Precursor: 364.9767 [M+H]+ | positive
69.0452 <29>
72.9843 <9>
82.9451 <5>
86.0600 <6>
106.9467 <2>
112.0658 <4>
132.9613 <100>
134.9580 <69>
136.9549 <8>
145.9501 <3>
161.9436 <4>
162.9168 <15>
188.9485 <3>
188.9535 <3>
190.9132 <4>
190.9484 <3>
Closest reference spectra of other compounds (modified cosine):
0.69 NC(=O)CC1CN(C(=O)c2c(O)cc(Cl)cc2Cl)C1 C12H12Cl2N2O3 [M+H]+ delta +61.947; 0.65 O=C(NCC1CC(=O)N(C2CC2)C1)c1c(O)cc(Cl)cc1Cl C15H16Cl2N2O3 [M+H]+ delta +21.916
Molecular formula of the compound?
C12H10Cl2N2O5S
Give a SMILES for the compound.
O=S(=O)(Nc1c(C)noc1C)c1cc(C(=O)O)cc(Cl)c1Cl
Molecule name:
3,4-dichloro-5-[(3,5-dimethyl-1,2-oxazol-4-yl)sulfamoyl]benzoic acid
MS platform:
Bruker timsTOF Pro 2
CE:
60 eV
Collision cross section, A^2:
176.5
